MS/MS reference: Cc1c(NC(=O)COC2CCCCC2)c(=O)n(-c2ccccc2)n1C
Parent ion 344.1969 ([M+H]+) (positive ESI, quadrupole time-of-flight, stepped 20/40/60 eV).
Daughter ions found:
• 77.0389/6 = C6H5+
• 83.0607/11 = C4H7N2+
• 83.0857/14 = C6H11+
• 94.0656/5 = C6H8N+
• 104.0500/12
• 123.0559/11
• 139.0507/3 = C6H7N2O2+
• 147.0923/2 = C9H11N2+
• 159.0925/5 = C10H11N2+
• 186.1038/2 = C11H12N3+
• 187.0874/4 = C11H11N2O+
• 199.0739/2
• 204.1139/23 = C11H14N3O+
• 214.0986/72 = C12H12N3O+
• 216.1135/18 = C12H14N3O+
• 228.1139/5 = C13H14N3O+
• 244.1087/10 = C13H14N3O2+
• 262.1195/48 = C13H16N3O3+
• 326.1872/10 = C19H24N3O2+
• 344.1979/100 = C19H26N3O3+
CCS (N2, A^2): 188.8
